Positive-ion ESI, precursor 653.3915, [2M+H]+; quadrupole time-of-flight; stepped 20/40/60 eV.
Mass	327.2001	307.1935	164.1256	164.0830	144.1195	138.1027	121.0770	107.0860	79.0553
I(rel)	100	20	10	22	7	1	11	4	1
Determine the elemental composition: C16H24F2N4O. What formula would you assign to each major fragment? 144.1195 C8H15FN+, 107.0860 C8H11+. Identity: 1-[2-(4,4-difluorocyclohexyl)ethyl]-3-(4,5,6,7-tetrahydro-1H-indazol-6-yl)urea. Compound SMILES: O=C(NCCC1CCC(F)(F)CC1)NC1CCc2cn[nH]c2C1.
